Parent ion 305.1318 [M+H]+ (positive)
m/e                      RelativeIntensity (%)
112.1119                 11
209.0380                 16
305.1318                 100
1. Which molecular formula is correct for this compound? C16H20N2O2S
2. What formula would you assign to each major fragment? 209.0380 C9H9N2O2S+; 112.1119 C7H14N+
3. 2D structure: O=S(=O)(c1cccc2cccnc12)N1C(C)CCCC1C
4. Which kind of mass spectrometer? Orbitrap ID-X
5. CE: 20% (normalized)
